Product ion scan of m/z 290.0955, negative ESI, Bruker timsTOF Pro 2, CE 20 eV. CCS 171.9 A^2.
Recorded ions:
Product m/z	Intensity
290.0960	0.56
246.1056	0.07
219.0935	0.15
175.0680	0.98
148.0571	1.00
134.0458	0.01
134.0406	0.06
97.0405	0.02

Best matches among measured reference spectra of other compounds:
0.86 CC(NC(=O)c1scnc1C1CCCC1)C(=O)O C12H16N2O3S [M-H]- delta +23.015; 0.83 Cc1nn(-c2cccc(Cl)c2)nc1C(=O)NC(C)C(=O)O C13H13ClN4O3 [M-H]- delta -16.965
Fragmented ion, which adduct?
[M-H]-
neutral_monoisotopic_mass:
291.1019
Formula:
C14H14FN3O3
Fragmentation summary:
246.1056 C13H13FN3O-; 175.0680 C10H8FN2-
Losses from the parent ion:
CO2 (carbon dioxide) to 246.1056
Any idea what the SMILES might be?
Cc1cc(F)ccc1-n1ccc(C(=O)N(C)CC(=O)O)n1
